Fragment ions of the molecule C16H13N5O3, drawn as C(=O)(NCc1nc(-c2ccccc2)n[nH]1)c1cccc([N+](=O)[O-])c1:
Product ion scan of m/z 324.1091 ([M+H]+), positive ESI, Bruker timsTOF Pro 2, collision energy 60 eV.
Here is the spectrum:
74.0150	3 C6H2+
75.0231	6 C6H3+
76.0309	67 C6H4+
92.0257	8
104.0263	100
104.0500	93 C7H6N+
119.0597	2 C7H7N2+
150.0192	15 C7H4NO3+
Collision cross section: 181.0
